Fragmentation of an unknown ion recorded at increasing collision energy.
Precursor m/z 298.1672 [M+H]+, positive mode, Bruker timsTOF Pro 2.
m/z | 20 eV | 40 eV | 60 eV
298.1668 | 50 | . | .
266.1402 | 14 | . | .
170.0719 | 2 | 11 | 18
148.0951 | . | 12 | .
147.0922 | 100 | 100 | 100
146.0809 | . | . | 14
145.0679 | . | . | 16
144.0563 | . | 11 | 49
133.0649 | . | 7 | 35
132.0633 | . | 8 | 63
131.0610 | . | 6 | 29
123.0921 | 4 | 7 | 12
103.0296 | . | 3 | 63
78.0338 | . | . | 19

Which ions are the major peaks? 266.1402 C15H16N5+, 170.0719 C10H8N3+, 147.0922 C9H11N2+, 144.0563 C8H6N3+, 131.0610 C8H7N2+, 123.0921 C7H11N2+, 103.0296 C6H3N2+, 78.0338 C5H4N+. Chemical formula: C16H19N5O. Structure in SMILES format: COC1CC(c2nc(C)c(C)[nH]2)N(c2ncccc2C#N)C1.
